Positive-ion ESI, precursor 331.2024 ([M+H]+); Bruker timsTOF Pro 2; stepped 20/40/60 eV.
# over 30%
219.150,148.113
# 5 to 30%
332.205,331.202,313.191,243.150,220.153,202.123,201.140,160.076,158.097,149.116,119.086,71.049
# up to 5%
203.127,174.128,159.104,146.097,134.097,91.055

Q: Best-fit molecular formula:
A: C19H26N2O3
Q: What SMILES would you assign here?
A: Cc1cc(C)c(N2CCC(NC(=O)CC3CCCO3)C2=O)c(C)c1
Q: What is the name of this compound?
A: N-[2-oxo-1-(2,4,6-trimethylphenyl)pyrrolidin-3-yl]-2-(oxolan-2-yl)acetamide
